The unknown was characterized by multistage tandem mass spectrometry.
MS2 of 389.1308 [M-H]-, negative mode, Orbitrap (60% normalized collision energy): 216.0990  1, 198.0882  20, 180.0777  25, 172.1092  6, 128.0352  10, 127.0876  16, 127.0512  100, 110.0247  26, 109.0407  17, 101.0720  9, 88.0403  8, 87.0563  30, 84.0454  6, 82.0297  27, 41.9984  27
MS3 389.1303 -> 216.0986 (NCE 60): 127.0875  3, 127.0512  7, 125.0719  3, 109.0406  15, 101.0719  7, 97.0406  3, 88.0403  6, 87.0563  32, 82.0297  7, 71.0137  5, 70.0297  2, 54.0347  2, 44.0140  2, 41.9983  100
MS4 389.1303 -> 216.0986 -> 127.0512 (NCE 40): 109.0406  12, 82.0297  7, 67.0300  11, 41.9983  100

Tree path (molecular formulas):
C14H21N4O9- -(C6H7NO5)-> C8H14N3O4- -(C3H7NO2)-> C5H7N2O2-
Molecular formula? C14H22N4O9
Inferred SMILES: CC(N)C(=O)NC(CCC(=O)O)C(=O)NC(CC(=O)O)C(=O)NCC(=O)O
Known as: Epitalon
